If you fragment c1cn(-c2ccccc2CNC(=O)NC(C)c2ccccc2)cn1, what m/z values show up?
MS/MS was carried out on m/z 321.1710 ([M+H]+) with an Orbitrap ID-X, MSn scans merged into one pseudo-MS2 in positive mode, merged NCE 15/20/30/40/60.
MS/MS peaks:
321.171 79
217.108 82
200.082 61
157.076 48
156.068 19
142.123 24
130.065 40
105.070 100
